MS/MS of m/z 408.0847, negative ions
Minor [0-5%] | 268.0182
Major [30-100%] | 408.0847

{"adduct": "[M-H]-", "candidate_formulas": "C21H19N3O2S2 (+0.3 ppm), C18H15ClF3N5O (+0.6 ppm), C20H21ClFNO3S (+1.2 ppm), C18H20NO8P (-1.7 ppm), C20H24ClNO2S2 (-4.2 ppm); 104 CHNOPSFCl formulas within 5 ppm", "formula": "C21H19N3O2S2", "smiles": "c1(NC(=O)Cc2ccsc2)ccc2c(c1)Sc1ncccc1C(=O)N2C(C)C", "instrument": "Orbitrap ID-X", "collision_energy": "NCE 20%"}
